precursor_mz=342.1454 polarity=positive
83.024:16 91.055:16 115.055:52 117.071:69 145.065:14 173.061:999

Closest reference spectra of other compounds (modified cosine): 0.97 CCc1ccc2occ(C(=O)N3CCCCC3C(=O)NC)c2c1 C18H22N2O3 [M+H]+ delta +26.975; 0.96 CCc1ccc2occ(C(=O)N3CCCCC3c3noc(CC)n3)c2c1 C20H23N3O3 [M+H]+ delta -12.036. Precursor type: [M+H]+. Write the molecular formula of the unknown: C18H19N3O4. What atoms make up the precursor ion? C18H20N3O4+. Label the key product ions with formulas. 173.061 C11H9O2+; 117.071 C9H9+; 115.055 C9H7+. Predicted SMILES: Cc1noc(C2CC(O)CN2C(=O)c2oc3c(C)cccc3c2C)n1. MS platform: Bruker timsTOF Pro 2. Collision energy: 40 eV. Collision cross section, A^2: 180.4.
